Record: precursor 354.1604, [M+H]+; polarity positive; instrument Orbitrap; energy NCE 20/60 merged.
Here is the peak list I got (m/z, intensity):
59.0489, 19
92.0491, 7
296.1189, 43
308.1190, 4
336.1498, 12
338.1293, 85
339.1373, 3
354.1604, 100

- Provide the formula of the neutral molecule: C23H19N3O
- Please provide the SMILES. CC(C)(O)c1ccc2c(c1)ncn2-c1cccc(-c2ccccc2C#N)c1
